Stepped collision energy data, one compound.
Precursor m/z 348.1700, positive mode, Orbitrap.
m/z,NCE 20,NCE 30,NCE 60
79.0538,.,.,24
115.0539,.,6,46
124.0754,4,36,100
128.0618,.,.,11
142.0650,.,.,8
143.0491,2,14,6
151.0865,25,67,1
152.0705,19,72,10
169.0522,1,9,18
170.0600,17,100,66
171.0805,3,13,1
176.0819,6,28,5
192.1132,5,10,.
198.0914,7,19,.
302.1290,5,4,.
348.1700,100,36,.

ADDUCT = [M+H]+
FRAGMENTS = 198.0914 C13H12NO+, 176.0819 C9H10N3O+, 171.0805 C12H11O+, 170.0600 C11H8NO+, 169.0522 C11H7NO+, 151.0865 C8H11N2O+, 143.0491 C10H7O+, 128.0618 C10H8+
FORMULA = C21H21N3O2
SMILES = CCOc1ccc2ccccc2c1C=NNC(=O)c1ccc(CC)cn1
